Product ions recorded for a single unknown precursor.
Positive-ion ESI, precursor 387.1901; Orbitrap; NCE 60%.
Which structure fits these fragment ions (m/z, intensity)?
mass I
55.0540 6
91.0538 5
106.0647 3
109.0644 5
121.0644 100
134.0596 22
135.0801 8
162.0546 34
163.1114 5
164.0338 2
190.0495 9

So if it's [M+H]+, the molecule itself is 387.1901 - 1.0073 = 386.1828 Da.
formula_candidates=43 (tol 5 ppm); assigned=C21H26N2O5; error=-3.5 ppm; rdbe=10
Interpretation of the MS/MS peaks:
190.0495 C10H8NO3+, loss of C11H19NO2
163.1114 C11H15O+, loss of C10H12N2O4
162.0546 C9H8NO2+, loss of C12H19NO3
134.0596 C8H8NO+, loss of C13H19NO4
121.0644 C8H9O+, loss of C13H18N2O4; methoxybenzyl
91.0538 C7H7+, loss of C14H20N2O5; benzyl/tropylium
55.0540 C4H7+, loss of C17H20N2O5
Substructures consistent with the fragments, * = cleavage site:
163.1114 *C(C)(C)Cc1ccc(OC)cc1
121.0644 *Cc1ccc(OC)cc1
91.0538 *Cc1ccc(*)cc1
55.0540 *CC(*)(C)C
Which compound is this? Olodaterol, C21H26N2O5, SMILES COc1ccc(CC(C)(C)NCC(O)c2cc(O)cc3c2OCC(=O)N3)cc1.
